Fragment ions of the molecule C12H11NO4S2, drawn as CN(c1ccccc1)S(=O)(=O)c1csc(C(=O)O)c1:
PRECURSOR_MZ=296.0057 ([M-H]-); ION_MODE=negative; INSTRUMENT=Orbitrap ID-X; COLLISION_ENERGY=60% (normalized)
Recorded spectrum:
56.9799   18, 63.9619   87 O2S-, 64.9698   14 HO2S-, 80.9799   52 C4HS-, 81.9877   33 C4H2S-, 82.9956   100 C4H3S-, 106.0658   42 C7H8N-, 146.9575   13 C4H3O2S2-
